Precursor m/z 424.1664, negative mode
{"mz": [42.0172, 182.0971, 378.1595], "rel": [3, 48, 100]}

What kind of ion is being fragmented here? [M+HCOO]-. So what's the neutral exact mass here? 379.1685. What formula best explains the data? C25H21N3O. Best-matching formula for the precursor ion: C26H22N3O3-. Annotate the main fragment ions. 378.1595 C25H20N3O-, 182.0971 C13H12N-. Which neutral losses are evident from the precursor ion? CH2O2 (formic acid from the adduct) to 378.1595. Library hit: Wnt-C59. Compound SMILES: Cc1cc(-c2ccc(CC(=O)Nc3ccc(-c4cccnc4)cc3)cc2)ccn1. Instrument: Orbitrap ID-X. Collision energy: NCE 15.
